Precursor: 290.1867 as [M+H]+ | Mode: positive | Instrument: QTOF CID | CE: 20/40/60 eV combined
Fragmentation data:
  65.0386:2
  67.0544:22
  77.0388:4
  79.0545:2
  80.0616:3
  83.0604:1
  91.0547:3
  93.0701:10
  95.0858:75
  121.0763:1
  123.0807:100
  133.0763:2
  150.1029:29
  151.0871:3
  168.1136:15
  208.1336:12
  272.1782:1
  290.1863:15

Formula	C16H23N3O2
Groups	amide, pyrazole
Smiles	Cn1cc(C2OCCC2NC(=O)C2=CCCCCC2)cn1
